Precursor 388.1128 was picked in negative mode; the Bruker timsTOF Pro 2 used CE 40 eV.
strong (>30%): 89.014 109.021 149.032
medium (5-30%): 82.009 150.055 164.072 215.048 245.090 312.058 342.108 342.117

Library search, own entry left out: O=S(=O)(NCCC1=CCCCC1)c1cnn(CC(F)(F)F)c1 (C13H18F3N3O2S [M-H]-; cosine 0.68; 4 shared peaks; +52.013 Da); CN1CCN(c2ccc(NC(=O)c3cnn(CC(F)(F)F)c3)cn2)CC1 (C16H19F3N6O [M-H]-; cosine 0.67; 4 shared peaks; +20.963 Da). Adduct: [M+HCOO]-. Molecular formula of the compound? C15H16F3N3O3. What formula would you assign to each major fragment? 149.032 C5H4F3N2-, 109.021 C5H2FN2-, 89.014 C5HN2-. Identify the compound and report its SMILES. COc1ccc(CNC(=O)c2cnn(CC(F)(F)F)c2)cc1OC. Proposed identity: N-[(3,4-dimethoxyphenyl)methyl]-1-(2,2,2-trifluoroethyl)-1H-pyrazole-4-carboxamide.
